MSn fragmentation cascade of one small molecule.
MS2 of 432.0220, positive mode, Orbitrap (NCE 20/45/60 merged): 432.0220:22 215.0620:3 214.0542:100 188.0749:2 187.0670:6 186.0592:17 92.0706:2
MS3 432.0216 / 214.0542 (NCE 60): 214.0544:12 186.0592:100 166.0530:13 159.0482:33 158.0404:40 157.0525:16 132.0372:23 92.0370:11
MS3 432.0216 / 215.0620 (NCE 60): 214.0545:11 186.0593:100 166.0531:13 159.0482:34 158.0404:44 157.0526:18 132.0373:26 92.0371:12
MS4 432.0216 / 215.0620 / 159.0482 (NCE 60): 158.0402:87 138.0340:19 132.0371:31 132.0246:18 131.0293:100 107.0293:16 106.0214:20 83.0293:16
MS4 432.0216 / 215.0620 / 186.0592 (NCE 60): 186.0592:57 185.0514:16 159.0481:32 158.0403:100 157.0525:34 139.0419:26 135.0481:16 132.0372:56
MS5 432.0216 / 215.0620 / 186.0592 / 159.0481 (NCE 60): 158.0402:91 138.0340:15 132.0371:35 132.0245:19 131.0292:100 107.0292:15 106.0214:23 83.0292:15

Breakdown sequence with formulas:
C15H16FIN3O3+, minus C3H9INO2 gives C12H7FN2O+
C15H16FIN3O3+, minus C3H8INO2 gives C12H8FN2O+, minus CHO gives C11H7FN2+, minus CHN gives C10H6FN+
- Determine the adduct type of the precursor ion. [M+H]+
- Molecular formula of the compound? C15H15FIN3O3
- Connectivity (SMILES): O=C(NCC(O)CO)c1ccncc1Nc1ccc(I)cc1F
- Which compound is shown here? Pimasertib
